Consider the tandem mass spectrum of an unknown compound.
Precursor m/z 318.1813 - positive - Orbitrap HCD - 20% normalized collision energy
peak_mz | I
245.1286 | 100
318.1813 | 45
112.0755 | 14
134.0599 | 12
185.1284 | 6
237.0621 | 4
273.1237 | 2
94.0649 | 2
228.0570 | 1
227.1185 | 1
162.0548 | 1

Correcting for [M+H]+, the parent compound comes out at 318.1813 - 1.0073 = 317.1740 Da.
Formula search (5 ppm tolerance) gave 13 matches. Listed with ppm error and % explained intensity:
C17H23N3O3 +0.3 ppm, 96%
C10H23N9OS -1.9 ppm, 91%
C11H24N7O2P +3.5 ppm, 94%
The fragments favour C17H23N3O3 (+0.3 ppm; RDBE 8).
Explaining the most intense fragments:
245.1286 C14H17N2O2+, loss of C3H7NO
185.1284 C9H17N2O2+, loss of C8H7NO
134.0599 C8H8NO+, loss of C9H16N2O2
112.0755 C6H10NO+, loss of C11H14N2O2
Fragment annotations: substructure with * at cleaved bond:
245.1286 *C1CC2OCCC2N1C(=O)CCc1cccnc1
185.1284 *N1C(C(=O)N(C)C)CC2OCCC21
134.0599 *C(=O)CCc1cccnc1
112.0755 *C1CC2OCCC2N1*
Final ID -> c1ccncc1CCC(=O)N1C(C(=O)N(C)C)CC2OCCC21 | C17H23N3O3
